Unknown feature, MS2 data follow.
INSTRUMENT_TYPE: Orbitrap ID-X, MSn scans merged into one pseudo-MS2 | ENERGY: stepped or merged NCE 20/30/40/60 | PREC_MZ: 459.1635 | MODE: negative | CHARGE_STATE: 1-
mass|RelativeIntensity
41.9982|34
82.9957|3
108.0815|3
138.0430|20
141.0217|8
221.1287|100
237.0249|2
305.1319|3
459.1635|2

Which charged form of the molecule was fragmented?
[M-H]-
Identify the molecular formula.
C23H29ClN4O2S
Propose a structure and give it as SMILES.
Cc1ncc(Cl)cc1NCc1ccc(C(=O)NC(CC2CCCC2)C(=O)NC2CC2)s1
